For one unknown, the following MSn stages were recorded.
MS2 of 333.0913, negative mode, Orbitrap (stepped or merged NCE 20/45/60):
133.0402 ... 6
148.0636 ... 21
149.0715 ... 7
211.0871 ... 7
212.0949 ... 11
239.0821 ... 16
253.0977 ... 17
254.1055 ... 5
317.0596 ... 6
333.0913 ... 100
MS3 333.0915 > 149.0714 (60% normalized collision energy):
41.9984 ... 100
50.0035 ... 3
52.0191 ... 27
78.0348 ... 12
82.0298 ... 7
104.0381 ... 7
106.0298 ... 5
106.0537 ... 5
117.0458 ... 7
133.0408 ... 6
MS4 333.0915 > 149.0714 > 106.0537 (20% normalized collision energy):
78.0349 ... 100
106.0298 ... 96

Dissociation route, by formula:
C16H17N2O4S- -(C8H8O3S)-> C8H9N2O- -(C2H3O)-> C6H6N2-
1. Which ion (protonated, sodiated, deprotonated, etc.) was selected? [M-H]-
2. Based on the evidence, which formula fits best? C16H18N2O4S
3. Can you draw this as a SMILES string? COc1ccc(C)cc1S(=O)(=O)Nc1ccc(NC(C)=O)cc1
